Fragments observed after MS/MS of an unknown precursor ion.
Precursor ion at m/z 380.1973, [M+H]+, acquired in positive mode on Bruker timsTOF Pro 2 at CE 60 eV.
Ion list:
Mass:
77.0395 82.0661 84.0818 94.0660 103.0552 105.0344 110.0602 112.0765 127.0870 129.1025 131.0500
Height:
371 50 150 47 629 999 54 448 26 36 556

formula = C22H25N3O3
smiles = NC(=O)C1CCN(C(=O)CC(NC(=O)c2ccccc2)c2ccccc2)CC1
